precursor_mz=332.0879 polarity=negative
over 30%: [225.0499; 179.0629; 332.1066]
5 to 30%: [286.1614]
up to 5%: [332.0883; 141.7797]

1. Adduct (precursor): [M-H]-
2. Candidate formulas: C11H19F3NO5P (-0.4 ppm), C16H16FN3O2S (+1.4 ppm), C13H17F2N3O3S (-2.1 ppm), C10H18F3N3O4S (-5.5 ppm), C11H25ClNO4PS (+6.4 ppm); 72 CHNOPSFCl formulas within 10 ppm
3. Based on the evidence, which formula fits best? C16H16FN3O2S
4. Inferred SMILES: Cc1[nH]ccc1C(=O)N1CSCC1C(=O)Nc1ccc(F)cc1
5. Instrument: Bruker timsTOF Pro 2
6. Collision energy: 20 eV
7. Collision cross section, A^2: 180.5
